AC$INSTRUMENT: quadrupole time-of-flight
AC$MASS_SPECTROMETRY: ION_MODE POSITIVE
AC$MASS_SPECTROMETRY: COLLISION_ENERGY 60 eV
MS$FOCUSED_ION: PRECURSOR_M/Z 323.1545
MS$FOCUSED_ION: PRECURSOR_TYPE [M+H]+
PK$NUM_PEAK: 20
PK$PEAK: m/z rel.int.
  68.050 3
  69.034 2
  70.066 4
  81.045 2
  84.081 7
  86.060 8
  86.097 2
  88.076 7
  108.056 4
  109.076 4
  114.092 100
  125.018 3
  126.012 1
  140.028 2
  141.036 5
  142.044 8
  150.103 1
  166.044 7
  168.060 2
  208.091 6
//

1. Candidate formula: C15H22N4O2S
2. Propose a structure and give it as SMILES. C(C)(Sc1nnc(C2CC2)n1C1CC1)C(=O)N1CCOCC1
